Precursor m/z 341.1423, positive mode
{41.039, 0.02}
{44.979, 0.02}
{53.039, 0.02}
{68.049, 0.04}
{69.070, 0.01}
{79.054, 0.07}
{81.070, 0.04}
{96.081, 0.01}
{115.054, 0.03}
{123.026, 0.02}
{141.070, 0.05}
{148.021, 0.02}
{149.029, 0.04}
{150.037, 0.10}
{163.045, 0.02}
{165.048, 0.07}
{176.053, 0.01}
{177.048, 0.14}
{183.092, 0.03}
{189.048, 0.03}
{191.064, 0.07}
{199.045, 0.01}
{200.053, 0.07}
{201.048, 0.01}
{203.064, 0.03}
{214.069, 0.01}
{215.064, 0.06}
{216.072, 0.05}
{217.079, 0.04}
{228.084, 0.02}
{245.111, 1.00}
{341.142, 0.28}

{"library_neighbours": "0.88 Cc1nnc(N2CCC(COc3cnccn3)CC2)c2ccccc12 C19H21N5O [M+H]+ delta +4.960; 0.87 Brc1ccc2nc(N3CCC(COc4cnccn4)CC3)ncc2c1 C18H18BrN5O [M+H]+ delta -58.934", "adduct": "[M+H]+", "formula": "C18H20N4OS", "fragments": "245.111 C14H17N2S+, 215.064 C12H11N2S+, 200.053 C12H10NS+, 191.064 C10H11N2S+, 177.048 C9H9N2S+, 165.048 C8H9N2S+, 150.037 C8H8NS+, 79.054 C6H7+", "smiles": "Cc1ccc2nc(N3CCC(COc4cnccn4)CC3)sc2c1", "instrument": "Orbitrap ID-X, MSn scans merged into one pseudo-MS2", "collision_energy": "stepped or merged NCE 20/30/40/60"}
